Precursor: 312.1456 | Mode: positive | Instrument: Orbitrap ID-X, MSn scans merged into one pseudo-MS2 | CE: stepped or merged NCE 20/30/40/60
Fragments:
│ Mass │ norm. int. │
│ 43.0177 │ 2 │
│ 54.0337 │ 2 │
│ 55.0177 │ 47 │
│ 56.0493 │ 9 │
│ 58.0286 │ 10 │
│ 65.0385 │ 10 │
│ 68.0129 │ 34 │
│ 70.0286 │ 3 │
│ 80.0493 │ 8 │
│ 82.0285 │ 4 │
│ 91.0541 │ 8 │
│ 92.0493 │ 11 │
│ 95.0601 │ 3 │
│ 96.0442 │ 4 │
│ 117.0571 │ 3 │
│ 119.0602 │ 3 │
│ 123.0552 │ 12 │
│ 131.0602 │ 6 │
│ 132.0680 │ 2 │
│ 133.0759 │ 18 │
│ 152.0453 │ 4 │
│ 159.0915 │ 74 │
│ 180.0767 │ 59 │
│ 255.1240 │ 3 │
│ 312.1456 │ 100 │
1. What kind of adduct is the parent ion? [M+H]+
2. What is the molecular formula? C16H17N5O2
3. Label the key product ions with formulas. 180.0767 C8H10N3O2+; 159.0915 C10H11N2+; 133.0759 C8H9N2+
4. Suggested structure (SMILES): N1(c2cc(=O)n(C)c(=O)[nH]2)CC(n2c(C)nc3ccccc32)C1
